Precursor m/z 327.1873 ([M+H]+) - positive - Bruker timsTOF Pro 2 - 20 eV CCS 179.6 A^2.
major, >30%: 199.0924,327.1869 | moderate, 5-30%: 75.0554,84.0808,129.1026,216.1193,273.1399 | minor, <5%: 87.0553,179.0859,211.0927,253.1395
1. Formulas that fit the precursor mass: C20H23FN2O (+1.8 ppm), C12H30N4O2S2 (-3.0 ppm), C16H32Cl2O2 (+6.4 ppm), C16H29ClF2O2 (-7.3 ppm); 30 CHNOPSFCl formulas within 10 ppm
2. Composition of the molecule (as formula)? C20H23FN2O
3. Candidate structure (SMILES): O=C(CNCC1CC1)NC(Cc1ccccc1)c1ccccc1F
